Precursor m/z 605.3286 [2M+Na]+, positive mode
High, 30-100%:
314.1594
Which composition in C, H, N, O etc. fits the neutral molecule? C14H21N5O2. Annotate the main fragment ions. 314.1594 C14H21N5NaO2+. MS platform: Bruker timsTOF Pro 2. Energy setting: 20 eV. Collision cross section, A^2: 253.5.
